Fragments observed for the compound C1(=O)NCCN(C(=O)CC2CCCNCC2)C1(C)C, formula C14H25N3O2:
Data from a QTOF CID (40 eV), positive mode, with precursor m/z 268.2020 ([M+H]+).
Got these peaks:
tall, 30-100%:
96.0813 [C6H10N+]; 140.1078 [C8H14NO+]
medium, 5-30%:
95.0859 [C7H11+]; 98.0971 [C6H12N+]; 101.1079 [C5H13N2+]; 112.0762 [C6H10NO+]; 112.1127 [C7H14N+]; 122.0976 [C8H12N+]; 123.0811 [C8H11O+]
short, 0-5%:
79.0546 [C6H7+]; 81.0703 [C6H9+]; 93.0703 [C7H9+]; 94.0652 [C6H8N+]; 105.0704 [C8H9+]; 129.1034 [C6H13N2O+]; 166.1230 [C10H16NO+]
